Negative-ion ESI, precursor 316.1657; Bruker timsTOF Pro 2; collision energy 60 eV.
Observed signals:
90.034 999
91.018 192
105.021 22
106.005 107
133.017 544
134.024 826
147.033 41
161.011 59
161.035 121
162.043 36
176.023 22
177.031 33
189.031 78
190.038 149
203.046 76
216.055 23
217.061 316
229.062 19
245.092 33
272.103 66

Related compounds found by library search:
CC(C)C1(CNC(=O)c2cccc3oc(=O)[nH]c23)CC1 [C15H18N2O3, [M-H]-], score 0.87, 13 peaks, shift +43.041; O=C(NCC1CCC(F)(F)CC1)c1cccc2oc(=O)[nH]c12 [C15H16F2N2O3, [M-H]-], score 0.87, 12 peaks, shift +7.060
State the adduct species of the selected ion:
[M-H]-
Formula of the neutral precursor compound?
C17H23N3O3
Which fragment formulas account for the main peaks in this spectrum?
134.024 C7H4NO2-; 133.017 C7H3NO2-; 90.034 C6H4N-
What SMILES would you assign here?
CC(C)N1CCCC(CNC(=O)c2cccc3oc(=O)[nH]c23)C1
